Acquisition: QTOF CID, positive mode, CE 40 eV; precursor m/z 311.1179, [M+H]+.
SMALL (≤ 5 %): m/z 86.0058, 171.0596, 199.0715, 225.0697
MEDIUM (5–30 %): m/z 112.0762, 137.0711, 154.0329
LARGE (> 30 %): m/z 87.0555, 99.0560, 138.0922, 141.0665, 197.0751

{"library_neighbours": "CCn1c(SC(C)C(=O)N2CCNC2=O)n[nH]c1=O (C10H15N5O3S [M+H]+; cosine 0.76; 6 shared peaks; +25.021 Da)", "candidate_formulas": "C13H18N4O3S (+2.1 ppm), C18H15FN2O2 (-3.7 ppm), C9H18N4O8 (-5.9 ppm); 45 CHNOPSFCl formulas within 10 ppm", "formula": "C13H18N4O3S", "fragments": "225.0697 C10H13N2O2S+, 197.0751 C9H13N2OS+, 171.0596 C7H11N2OS+, 154.0329 C7H8NOS+, 141.0665 C6H9N2O2+, 137.0711 C7H9N2O+, 99.0560 C4H7N2O+, 87.0555 C3H7N2O+", "smiles": "CCCc1cc(O)nc(SC(C)C(=O)N2CCNC2=O)n1"}
